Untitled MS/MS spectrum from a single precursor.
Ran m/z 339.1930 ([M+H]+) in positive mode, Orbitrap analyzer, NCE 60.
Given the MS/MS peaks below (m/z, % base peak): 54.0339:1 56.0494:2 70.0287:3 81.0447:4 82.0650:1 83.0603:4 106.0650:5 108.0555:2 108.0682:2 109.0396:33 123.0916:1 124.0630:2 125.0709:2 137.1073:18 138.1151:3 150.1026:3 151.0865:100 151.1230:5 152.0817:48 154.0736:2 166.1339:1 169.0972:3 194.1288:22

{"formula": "C18H22N6O", "groups": "amide, benzene ring, pyrazole", "smiles": "CC(C)c1cc(C(=O)NCCn2cc(-c3ccccc3)nn2)n(C)n1"}
